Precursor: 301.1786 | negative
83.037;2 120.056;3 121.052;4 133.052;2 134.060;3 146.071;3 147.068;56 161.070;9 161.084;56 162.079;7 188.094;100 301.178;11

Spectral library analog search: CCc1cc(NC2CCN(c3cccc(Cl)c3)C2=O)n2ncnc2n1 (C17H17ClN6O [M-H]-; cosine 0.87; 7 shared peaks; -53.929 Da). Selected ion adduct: [M-H]-. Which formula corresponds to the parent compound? C15H22N6O. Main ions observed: 188.094 C9H10N5-, 162.079 C7H8N5-, 161.084 C8H9N4-, 147.068 C7H7N4-, 121.052 C5H5N4-. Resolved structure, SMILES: CCc1cc(NC(C)C(=O)N2CCCCC2)n2ncnc2n1. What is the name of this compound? 2-({5-ethyl-[1,2,4]triazolo[1,5-a]pyrimidin-7-yl}amino)-1-(piperidin-1-yl)propan-1-one. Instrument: Bruker timsTOF Pro 2. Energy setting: 40 eV. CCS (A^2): 174.6.
